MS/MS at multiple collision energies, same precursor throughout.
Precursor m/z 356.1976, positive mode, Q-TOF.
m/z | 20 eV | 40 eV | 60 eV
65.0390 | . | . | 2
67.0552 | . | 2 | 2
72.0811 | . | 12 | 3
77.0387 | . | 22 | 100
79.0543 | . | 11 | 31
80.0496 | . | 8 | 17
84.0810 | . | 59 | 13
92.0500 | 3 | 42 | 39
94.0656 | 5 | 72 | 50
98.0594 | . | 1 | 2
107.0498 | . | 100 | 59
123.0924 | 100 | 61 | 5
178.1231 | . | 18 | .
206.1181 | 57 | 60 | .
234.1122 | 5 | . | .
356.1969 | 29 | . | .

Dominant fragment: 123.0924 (C7H11N2+) at low energy, 77.0387 (C6H5+) at high energy.
1. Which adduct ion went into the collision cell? [M+H]+
2. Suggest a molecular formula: C20H25N3O3
3. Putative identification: N,3-dimethyl-2-(2-phenoxyacetamido)-N-[(pyridin-3-yl)methyl]butanamide
4. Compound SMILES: CC(C)C(NC(=O)COc1ccccc1)C(=O)N(C)Cc1cccnc1
